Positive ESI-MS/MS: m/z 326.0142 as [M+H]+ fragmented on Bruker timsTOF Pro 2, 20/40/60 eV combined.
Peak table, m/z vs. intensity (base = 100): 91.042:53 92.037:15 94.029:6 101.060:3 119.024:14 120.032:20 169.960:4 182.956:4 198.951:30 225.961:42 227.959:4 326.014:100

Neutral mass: 325.0062. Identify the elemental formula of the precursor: C12H13BrN3O3+. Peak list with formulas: 225.961 C7H5BrN3O+, 120.032 C6H4N2O+, 119.024 C6H3N2O+, 92.037 C5H4N2+. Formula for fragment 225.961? C7H5BrN3O+. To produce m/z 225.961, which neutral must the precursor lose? C5H8O2. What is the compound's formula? C12H12BrN3O3. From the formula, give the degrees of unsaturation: 8. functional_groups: methoxy; pyridine; aryl bromide. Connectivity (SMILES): COC1(c2nnc(-c3ccncc3Br)o2)CCOC1.
